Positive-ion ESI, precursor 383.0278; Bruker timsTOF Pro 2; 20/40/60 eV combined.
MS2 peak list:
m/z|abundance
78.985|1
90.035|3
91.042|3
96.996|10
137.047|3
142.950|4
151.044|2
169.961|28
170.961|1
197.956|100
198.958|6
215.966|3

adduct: [M+NH4]+
formula: C12H16BrNO5S
smiles: OC(=O)c1cc(Br)cc(NS(=O)(=O)CC(CC)OC)c1
name: 3-bromo-5-(2-methoxybutanesulfonamido)benzoic acid
